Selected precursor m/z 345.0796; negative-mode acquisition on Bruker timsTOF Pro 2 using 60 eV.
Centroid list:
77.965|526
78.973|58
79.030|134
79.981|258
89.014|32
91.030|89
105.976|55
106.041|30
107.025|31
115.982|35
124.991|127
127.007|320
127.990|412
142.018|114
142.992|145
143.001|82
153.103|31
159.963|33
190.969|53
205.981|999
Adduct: [M-H]-
Neutral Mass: 346.0866
Precursor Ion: C13H18ClN4O3S-
Formula: C13H19ClN4O3S
Smiles: C(C)(C)(C)N1CC(NS(=O)(=O)c2cc(Cl)cnc2N)CC1=O
